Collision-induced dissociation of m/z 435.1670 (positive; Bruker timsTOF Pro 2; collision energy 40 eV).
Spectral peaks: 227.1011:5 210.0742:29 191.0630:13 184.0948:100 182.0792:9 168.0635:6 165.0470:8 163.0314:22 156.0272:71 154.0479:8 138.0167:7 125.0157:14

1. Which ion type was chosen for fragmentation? [M+H]+
2. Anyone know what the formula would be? C20H26ClF3N2O3
3. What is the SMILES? c1(C2(CNC(=O)N3CC(C(F)(F)F)OC(C)(C)C3)CCOCC2)cccc(Cl)c1
